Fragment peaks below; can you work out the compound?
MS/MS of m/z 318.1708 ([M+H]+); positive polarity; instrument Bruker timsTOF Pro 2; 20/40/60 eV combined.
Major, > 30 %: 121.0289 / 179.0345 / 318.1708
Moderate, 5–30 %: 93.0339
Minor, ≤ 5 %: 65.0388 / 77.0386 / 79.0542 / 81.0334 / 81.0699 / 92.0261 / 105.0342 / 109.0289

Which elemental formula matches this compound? C18H23NO4. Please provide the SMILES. CC=CCC1CCCN(C(=O)c2ccc(OCC(=O)O)cc2)C1.
